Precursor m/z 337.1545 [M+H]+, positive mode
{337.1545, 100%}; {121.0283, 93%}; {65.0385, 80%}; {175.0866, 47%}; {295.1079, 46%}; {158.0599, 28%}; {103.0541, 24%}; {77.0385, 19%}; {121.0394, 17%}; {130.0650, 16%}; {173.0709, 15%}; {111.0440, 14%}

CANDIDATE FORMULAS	C12H21F5N2O3 (0.0 ppm), C20H20N2O3 (-0.5 ppm), C13H25F4O3P (-1.5 ppm), C13H26ClN4O2P (-2.9 ppm), C17H21FN2O4 (-3.9 ppm); 27 CHNOPSFCl formulas within 5 ppm
FORMULA	C20H20N2O3
PRECURSOR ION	C20H21N2O3+
FRAGMENTS	295.1079 C17H15N2O3+, 175.0866 C10H11N2O+, 158.0599 C10H8NO+, 130.0650 C9H8N+, 121.0283 C7H5O2+, 103.0541 C8H7+, 77.0385 C6H5+, 65.0385 C5H5+
SMILES	CC(C)Oc1ccc(C(=O)NCc2cncc(-c3ccoc3)c2)cc1
INSTRUMENT	Orbitrap ID-X, MSn scans merged into one pseudo-MS2
COLLISION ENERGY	merged NCE 20/40/45/60
